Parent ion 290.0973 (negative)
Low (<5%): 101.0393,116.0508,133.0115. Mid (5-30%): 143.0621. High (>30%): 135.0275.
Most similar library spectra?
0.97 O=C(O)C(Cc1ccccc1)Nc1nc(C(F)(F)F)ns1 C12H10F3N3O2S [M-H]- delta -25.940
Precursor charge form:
[M-H]-
Formula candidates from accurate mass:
C6H19ClFN7OS (+0.5 ppm), C22H13N (-0.8 ppm), C14H17N3O2S (+1.5 ppm), C9H20F3N3S2 (-1.7 ppm), C11H16ClF2N5 (-5.7 ppm); 36 CHNOPSFCl formulas within 10 ppm
Formula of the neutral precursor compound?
C14H17N3O2S
Annotated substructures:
carboxylic acid; benzene ring
Any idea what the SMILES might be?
N(c1nc(C(C)C)ns1)C(Cc1ccccc1)C(=O)O
MS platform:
Bruker timsTOF Pro 2
Energy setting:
60 eV
Collision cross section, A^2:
170.7
